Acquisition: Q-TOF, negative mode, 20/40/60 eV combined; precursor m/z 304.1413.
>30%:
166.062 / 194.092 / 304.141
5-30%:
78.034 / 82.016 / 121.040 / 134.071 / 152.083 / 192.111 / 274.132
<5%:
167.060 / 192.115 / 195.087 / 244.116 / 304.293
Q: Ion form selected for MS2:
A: [M-H]-
Q: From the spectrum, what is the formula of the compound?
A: C14H19N5O3
Q: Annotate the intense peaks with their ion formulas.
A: 194.092 C9H12N3O2-, 166.062 C7H8N3O2-, 152.083 C7H10N3O-
Q: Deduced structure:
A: CCn1cc(C(=O)NC2COCC2Oc2cn[nH]c2)c(C)n1
Q: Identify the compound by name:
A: 1-ethyl-3-methyl-N-[(3S,4S)-4-(1H-pyrazol-4-yloxy)oxolan-3-yl]-1H-pyrazole-4-carboxamide
